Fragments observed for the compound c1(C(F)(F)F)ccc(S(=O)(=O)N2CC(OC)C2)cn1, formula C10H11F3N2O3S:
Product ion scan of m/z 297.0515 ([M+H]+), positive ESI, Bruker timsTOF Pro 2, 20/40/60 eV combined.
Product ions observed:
297.052[100]|265.026[23]|211.999[28]|147.030[59]|146.022[15]|128.031[19]
127.024[34]|86.061[16]
CCS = 159.8
